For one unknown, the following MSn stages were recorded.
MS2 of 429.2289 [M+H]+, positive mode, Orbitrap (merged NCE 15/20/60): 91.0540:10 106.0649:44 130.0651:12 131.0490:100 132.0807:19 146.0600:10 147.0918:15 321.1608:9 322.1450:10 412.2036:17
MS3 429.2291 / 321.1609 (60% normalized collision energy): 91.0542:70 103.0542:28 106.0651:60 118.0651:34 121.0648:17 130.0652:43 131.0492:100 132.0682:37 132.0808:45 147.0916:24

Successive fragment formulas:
C26H29N4O2+, minus C6H8N2 gives C20H21N2O2+
What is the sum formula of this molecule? C26H28N4O2. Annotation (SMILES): Nc1ccccc1NC(=O)c1ccc(CCCC(=O)Nc2ccc(C3CC3N)cc2)cc1. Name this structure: CORIN.
